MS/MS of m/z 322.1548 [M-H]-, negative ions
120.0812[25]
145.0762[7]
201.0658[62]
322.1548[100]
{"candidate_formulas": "C14H21F4N3O (0.0 ppm), C11H25N5O4S (-2.0 ppm), C12H26N3O5P (+3.3 ppm), C17H20F3N3 (+3.5 ppm), C19H21N3O2 (-4.0 ppm); 17 CHNOPSFCl formulas within 5 ppm", "formula": "C19H21N3O2", "groups": "lactam; urea; benzene ring", "smiles": "Cc1cc(C)cc(NC(=O)NC2CCN(c3ccccc3)C2=O)c1", "name": "1-(3,5-DIMETHYLPHENYL)-3-(2-OXO-1-PHENYLPYRROLIDIN-3-YL)UREA", "instrument": "Orbitrap ID-X", "collision_energy": "20% (normalized)"}
